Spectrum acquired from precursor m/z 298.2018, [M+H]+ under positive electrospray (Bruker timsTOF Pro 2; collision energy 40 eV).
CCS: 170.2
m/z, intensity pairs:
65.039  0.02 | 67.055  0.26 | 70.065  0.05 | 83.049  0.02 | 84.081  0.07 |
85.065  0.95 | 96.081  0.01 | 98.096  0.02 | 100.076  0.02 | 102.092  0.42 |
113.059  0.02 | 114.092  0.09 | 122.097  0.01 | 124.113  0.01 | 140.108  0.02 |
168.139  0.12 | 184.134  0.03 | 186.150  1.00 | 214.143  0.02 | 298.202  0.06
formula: C16H27NO4
smiles: O=C(C1CCOCC1)N(CC1CCCO1)CC1CCCO1
